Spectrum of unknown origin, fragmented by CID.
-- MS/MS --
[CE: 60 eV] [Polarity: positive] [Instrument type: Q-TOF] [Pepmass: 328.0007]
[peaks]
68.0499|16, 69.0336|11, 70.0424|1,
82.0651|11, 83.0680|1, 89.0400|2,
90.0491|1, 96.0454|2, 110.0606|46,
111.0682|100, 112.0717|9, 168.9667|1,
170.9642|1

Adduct [M+H]+ -> M = 328.0007 - 1.0073 = 326.9934 Da
The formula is C13H14BrNO2S (+1.7 ppm, RDBE 7).
How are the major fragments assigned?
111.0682 C6H9NO+, loss of C7H6BrOS
110.0606 C6H8NO+, loss of C7H7BrOS
82.0651 C5H8N+, loss of C8H7BrO2S
68.0499 C4H6N+, loss of C9H9BrO2S
Fragmentation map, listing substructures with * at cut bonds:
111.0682 *Cc1nc(C)c(C)o1
110.0606 *Cc1nc(C)c(C)o1
These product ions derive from c1cc(Br)cc(CS(=O)Cc2nc(C)c(C)o2)c1, molecular formula C13H14BrNO2S.
